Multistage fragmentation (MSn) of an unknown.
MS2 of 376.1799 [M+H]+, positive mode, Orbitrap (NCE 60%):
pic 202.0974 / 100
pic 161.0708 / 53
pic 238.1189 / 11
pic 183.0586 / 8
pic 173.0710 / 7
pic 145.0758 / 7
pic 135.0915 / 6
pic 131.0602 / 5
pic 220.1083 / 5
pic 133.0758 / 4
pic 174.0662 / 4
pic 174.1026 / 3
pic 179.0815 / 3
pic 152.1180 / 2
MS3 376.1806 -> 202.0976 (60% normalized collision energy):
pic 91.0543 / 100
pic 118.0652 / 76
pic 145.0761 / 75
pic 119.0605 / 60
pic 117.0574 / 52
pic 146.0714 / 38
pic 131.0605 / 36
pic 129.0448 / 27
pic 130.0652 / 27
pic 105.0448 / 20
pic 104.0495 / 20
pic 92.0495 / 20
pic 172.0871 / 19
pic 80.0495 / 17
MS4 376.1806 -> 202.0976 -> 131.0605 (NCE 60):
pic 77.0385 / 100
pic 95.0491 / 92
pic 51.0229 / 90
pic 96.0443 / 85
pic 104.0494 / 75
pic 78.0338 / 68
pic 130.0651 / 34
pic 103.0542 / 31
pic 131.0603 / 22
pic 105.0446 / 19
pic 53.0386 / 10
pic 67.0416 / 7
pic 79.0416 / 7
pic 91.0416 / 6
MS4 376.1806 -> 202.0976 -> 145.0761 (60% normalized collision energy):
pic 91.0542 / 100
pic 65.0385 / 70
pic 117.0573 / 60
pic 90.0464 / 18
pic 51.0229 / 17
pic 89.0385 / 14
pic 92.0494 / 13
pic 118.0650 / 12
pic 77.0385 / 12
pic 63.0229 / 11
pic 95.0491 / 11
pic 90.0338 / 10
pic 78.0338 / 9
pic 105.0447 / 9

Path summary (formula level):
C18H26N5O2S+ -(C7H14N2OS)-> C11H12N3O+ -(C3H5NO)-> C8H7N2+
C18H26N5O2S+ -(C7H14N2OS)-> C11H12N3O+ -(C2H3NO)-> C9H9N2+
Formula: C18H25N5O2S
Smiles: CC(=O)NCC1CCn2ncc(C(=O)Nc3ncc(C(C)(C)C)s3)c2C1
